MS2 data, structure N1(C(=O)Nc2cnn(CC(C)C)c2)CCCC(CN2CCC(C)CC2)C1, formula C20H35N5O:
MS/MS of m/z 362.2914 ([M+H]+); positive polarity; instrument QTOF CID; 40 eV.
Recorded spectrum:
<pre>
223.182   100 <C13H23N2O+>
112.113   75 <C7H14N+>
166.098   50 <C8H12N3O+>
197.202   39 <C12H25N2+>
98.097   35 <C6H12N+>
110.036   15 <C4H4N3O+>
362.292   11 <C20H36N5O+>
263.188   9 <C14H23N4O+>
124.076   6 <C7H10NO+>
96.082   3 <C6H10N+>
126.092   2 <C7H12NO+>
</pre>
CCS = 193.6
